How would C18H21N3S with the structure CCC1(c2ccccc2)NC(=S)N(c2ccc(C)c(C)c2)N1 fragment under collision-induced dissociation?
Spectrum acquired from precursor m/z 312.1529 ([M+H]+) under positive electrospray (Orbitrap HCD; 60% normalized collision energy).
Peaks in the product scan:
| m/z | rel. int. | ion |
|---|---|---|
| 95.0491 | 22 |  |
| 104.0495 | 17 | C7H6N+ |
| 105.0699 | 69 | C8H9+ |
| 106.0652 | 33 | C7H8N+ |
| 115.0543 | 20 | C9H7+ |
| 116.0622 | 15 | C9H8+ |
| 117.0700 | 15 | C9H9+ |
| 120.0809 | 19 | C8H10N+ |
| 121.0887 | 46 | C8H11N+ |
| 132.0809 | 100 | C9H10N+ |
| 134.0186 | 34 | C8H6S+ |
| 134.0966 | 53 | C9H12N+ |
| 138.0500 | 37 |  |
| 147.0919 | 31 | C9H11N2+ |
| 149.0422 | 42 | C9H9S+ |
| 164.0405 | 49 | C8H8N2S+ |
| 179.0642 | 22 | C9H11N2S+ |
| 206.0969 | 19 | C15H12N+ |
| 220.1126 | 35 | C16H14N+ |
| 221.1204 | 50 | C16H15N+ |
